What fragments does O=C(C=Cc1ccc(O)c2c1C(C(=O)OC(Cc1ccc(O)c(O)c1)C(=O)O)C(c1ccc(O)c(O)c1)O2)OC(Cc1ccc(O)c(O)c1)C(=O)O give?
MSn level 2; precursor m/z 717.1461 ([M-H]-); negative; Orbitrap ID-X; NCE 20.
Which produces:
strong (>30%): 321.0388 519.0922
medium (5-30%): 339.0489
